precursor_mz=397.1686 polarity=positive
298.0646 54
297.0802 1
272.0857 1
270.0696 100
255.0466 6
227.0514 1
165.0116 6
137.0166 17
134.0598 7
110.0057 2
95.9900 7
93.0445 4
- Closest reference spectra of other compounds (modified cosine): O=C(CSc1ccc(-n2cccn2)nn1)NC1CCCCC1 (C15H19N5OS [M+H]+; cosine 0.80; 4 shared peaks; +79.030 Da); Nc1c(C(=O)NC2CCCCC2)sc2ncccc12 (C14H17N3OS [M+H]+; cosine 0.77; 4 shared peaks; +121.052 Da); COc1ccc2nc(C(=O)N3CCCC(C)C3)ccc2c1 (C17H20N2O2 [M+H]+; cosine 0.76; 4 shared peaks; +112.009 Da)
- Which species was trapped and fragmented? [M+H]+
- Formula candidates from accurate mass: C13H20N10O5 (-1.2 ppm), C21H24N4O2S (-1.7 ppm), C20H29Cl2F3 (+3.7 ppm); 60 CHNOPSFCl formulas within 5 ppm
- Assigned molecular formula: C21H24N4O2S
- Annotated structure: Cc1nc(-c2ccc(OC)cc2)nc2sc(C(=O)NC3CCCCC3)c(N)c12
- Which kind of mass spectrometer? Orbitrap ID-X
- Collision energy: 60% (normalized)
